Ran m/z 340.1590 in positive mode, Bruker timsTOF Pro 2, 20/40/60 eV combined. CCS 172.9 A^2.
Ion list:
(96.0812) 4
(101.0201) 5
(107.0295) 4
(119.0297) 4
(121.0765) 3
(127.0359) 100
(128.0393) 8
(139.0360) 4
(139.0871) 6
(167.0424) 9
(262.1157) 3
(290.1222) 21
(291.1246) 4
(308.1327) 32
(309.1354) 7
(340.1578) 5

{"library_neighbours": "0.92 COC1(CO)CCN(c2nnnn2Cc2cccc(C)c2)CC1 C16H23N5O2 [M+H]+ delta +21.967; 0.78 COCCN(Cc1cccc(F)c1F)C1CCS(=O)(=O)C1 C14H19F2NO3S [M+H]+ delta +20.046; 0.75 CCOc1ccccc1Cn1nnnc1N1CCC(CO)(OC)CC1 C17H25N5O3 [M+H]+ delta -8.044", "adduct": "[M+H]+", "candidate_formulas": "C10H22F5N5S (+0.3 ppm), C15H19F2N5O2 (+3.1 ppm), C17H25NO4S (+3.8 ppm); 39 CHNOPSFCl formulas within 10 ppm", "formula": "C15H19F2N5O2", "fragments": "308.1327 C14H16F2N5O+, 290.1222 C14H14F2N5+, 127.0359 C7H5F2+", "neutral_losses": "CH4O (methanol) to 308.1327", "smiles": "n1nnc(N2CCC(CO)(OC)CC2)n1Cc1cc(F)ccc1F"}
